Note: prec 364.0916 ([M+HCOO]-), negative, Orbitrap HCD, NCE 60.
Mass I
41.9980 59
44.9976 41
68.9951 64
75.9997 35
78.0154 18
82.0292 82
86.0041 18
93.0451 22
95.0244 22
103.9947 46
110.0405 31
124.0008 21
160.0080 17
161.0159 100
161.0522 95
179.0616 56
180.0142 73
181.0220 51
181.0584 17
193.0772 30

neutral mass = 319.0944
formula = C13H13F4N3O2
fragments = 103.9947 C3F2NO-, 82.0292 C4H4NO-, 75.9997 C2F2N-, 68.9951 CF3-, 41.9980 CNO-
smiles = O=C(CN1CCN(c2ccc(F)cc2)C1=O)NCC(F)(F)F
